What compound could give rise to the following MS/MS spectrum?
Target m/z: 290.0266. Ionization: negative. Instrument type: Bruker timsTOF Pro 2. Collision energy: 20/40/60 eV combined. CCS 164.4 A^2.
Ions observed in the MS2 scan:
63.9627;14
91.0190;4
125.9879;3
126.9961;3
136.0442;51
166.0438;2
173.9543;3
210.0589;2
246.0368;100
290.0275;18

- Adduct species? [M-H]-
- MONOISOTOPIC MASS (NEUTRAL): 291.0332
- Key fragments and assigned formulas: 246.0368 C10H13ClNO2S-; 136.0442 C4H10NO2S-; 91.0190 C6H3O-; 63.9627 O2S-
- What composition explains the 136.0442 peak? C4H10NO2S-
- Molecular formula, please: C11H14ClNO4S
- Rings/DBs: 5
- What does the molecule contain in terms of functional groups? carboxylic acid; sulfonamide; benzene ring; aryl chloride
- SMILES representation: CC(C)(C)NS(=O)(=O)c1cc(C(=O)O)ccc1Cl
- So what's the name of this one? 3-(tert-butylsulfamoyl)-4-chlorobenzoic acid
